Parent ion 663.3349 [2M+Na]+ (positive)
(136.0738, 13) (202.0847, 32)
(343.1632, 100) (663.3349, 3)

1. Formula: C17H24N2O4
2. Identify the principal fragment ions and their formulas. 343.1632 C17H24N2NaO4+, 136.0738 C6H11NNaO+
3. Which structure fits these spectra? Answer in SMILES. C(=O)(c1ccc(C(C)(C)C)cn1)N1CCCC1(COC)C(=O)O
4. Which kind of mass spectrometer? Bruker timsTOF Pro 2
5. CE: stepped 20/40/60 eV
6. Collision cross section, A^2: 261.5
